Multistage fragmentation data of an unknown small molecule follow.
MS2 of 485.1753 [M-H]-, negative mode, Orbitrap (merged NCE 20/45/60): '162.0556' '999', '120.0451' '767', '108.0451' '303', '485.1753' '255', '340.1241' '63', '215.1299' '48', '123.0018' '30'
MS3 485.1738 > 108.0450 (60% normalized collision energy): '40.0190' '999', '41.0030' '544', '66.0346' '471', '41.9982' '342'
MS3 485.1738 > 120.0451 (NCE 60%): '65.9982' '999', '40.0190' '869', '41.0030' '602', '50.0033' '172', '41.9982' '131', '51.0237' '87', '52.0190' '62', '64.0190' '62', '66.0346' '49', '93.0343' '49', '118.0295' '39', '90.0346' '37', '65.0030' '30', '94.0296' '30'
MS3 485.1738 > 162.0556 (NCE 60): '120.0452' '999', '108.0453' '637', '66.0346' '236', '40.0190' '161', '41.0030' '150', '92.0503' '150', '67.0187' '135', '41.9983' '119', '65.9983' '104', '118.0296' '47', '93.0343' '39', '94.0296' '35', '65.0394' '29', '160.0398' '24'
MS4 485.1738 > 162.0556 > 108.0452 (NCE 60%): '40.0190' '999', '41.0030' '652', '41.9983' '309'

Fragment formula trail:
C26H25N6O2S- -(C20H19N5OS)-> C6H6NO-
C26H25N6O2S- -(C19H19N5OS)-> C7H6NO-
C26H25N6O2S- -(C17H17N5S)-> C9H8NO2- -(C3H2O)-> C6H6NO-
{"formula": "C26H26N6O2S", "smiles": "C=CC(=O)Nc1cccc(Oc2nc(Nc3ccc(N4CCN(C)CC4)cc3)nc3ccsc23)c1", "name": "Olmutinib"}
